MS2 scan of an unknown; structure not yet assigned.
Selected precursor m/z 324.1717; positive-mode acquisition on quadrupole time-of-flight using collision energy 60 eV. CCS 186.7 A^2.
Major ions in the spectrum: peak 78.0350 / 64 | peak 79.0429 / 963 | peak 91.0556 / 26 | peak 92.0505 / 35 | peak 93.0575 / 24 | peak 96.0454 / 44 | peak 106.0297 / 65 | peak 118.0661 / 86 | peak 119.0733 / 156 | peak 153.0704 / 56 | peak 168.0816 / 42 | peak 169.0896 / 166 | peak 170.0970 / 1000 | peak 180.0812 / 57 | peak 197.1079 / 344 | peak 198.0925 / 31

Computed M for [M+H]+: 324.1717 - 1.0073 = 323.1644
Note: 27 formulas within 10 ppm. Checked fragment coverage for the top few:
C19H21N3O2 +3.2 ppm, 100%
C9H19F2N9O2 +4.5 ppm, 95%
C14H19F2N7 -8.0 ppm, 97%
C12H18FN9O +8.0 ppm, 100%
Fragment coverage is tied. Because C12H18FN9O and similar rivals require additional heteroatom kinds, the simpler C19H21N3O2 is chosen (+3.2 ppm; RDBE 11).
Formulas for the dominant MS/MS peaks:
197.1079 C13H13N2+, loss of C6H9NO2
170.0970 C12H12N+, loss of C7H10N2O2
169.0896 C12H11N+, loss of C7H11N2O2
119.0733 C8H9N+, loss of C11H13N2O2
118.0661 C8H8N+, loss of C11H14N2O2
106.0297 C6H4NO+, loss of C13H18N2O
79.0429 C5H5N+, loss of C14H17N2O2
Substructure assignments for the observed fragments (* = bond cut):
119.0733 *NC(*)Cc1ccccc1
118.0661 *NC(*)Cc1ccccc1
106.0297 *C(=O)c1ccncc1
79.0429 *c1ccncc1
Assigned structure O=C(NC(Cc1ccccc1)C(=O)N1CCCC1)c1ccncc1; molecular formula C19H21N3O2.
